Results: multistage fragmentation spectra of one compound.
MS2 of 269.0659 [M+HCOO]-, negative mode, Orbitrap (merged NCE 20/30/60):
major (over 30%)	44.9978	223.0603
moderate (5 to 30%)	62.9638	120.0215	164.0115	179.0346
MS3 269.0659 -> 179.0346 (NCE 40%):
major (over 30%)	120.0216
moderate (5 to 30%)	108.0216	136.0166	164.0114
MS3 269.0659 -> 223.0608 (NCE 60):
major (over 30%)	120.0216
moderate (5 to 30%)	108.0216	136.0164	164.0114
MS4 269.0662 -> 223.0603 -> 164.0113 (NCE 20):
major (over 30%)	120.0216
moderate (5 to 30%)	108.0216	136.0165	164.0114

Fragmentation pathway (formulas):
C12H13O7- -(C3H6O3)-> C9H7O4-
C12H13O7- -(CH2O2)-> C11H11O5- -(C3H7O)-> C8H4O4-
{"formula": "C11H12O5", "class": "Organoheterocyclic compounds > Benzopyrans > 2-benzopyrans", "smiles": "COc1cc(O)c2c(c1)C(O)C(C)OC2=O"}
